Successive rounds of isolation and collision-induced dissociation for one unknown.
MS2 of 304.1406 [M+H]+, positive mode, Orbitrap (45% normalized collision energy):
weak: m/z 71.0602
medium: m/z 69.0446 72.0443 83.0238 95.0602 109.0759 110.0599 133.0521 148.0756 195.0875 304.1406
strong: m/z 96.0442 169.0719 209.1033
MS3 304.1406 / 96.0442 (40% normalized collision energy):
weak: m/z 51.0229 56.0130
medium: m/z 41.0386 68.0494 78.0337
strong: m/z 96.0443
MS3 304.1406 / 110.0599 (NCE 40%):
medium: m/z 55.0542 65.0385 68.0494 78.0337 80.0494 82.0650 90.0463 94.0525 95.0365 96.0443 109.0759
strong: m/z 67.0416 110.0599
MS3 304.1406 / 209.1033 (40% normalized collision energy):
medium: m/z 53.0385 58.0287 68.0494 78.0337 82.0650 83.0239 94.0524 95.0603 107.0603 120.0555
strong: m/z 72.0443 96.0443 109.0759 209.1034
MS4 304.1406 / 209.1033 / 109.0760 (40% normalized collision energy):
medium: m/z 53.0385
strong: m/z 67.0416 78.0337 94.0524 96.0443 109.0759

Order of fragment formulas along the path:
C14H18N5O3+, minus C9H12N4O2 gives C5H6NO+
C14H18N5O3+, minus C8H10N4O2 gives C6H8NO+
C14H18N5O3+, minus C5H5NO gives C9H13N4O2+
Q: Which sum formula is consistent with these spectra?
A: C14H17N5O3
Q: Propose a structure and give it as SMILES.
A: c1ccncc1OCC1CN(c2nc(OC)nc(OC)n2)C1
Q: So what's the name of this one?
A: 2,4-dimethoxy-6-{3-[(pyridin-3-yloxy)methyl]azetidin-1-yl}-1,3,5-triazine
